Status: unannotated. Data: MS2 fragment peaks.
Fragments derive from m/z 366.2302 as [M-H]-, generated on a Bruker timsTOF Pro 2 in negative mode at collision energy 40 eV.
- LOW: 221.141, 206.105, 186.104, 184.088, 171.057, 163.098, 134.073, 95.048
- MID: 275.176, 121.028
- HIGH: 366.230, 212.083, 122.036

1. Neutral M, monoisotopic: 367.2372
2. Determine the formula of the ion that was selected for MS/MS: C21H28N5O-
3. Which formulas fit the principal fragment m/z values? 275.176 C14H21N5O-, 212.083 C12H10N3O-, 122.036 C5H4N3O-, 121.028 C5H3N3O-
4. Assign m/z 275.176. C14H21N5O-
5. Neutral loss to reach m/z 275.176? C7H7
6. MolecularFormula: C21H29N5O
7. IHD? 10
8. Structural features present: tertiary amine, urea, benzene ring, piperazine, pyrazole
9. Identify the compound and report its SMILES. c1cccc(Cn2nc(C)cc2NC(=O)N2CCN(C3CCCC3)CC2)c1
